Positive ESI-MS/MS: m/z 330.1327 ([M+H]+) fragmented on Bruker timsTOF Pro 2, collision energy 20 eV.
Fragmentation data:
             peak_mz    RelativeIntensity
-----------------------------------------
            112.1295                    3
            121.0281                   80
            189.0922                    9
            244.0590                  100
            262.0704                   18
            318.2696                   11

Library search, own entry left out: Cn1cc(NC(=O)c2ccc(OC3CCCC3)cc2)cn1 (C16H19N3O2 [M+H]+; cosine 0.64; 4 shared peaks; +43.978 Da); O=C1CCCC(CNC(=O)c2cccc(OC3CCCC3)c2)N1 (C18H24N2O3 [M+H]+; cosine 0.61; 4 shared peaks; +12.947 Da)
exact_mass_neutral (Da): 329.1263
Molecular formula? C18H19NO5
Top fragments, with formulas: 262.0704 C13H12NO5+, 244.0590 C13H10NO4+, 189.0922 C12H13O2+, 121.0281 C7H5O2+
Predicted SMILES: O=C(NCc1ccc(C(=O)O)o1)c1cccc(OC2CCCC2)c1
